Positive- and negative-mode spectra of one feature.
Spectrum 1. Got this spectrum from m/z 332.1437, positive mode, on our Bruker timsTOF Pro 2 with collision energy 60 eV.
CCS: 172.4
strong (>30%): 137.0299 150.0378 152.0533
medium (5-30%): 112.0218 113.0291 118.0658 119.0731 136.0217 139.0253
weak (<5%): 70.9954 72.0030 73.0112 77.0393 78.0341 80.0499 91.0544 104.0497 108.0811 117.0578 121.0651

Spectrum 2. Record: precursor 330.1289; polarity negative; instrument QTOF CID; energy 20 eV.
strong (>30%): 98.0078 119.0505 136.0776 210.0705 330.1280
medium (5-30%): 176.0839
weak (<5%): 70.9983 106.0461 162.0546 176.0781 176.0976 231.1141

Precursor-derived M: 331.1364 from 332.1437 as [M+H]+; 331.1362 from 330.1289 as [M-H]-.
Q: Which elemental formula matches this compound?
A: C17H21N3O2S
Q: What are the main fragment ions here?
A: from the [M+H]+ precursor, 152.0533 C8H10NS+; 150.0378 C8H8NS+; 137.0299 C7H7NS+; 113.0291 C5H7NS+; 112.0218 C5H6NS+
Q: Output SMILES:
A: Cc1csc(C(NC(=O)NCCc2ccc(O)cc2)C2CC2)n1
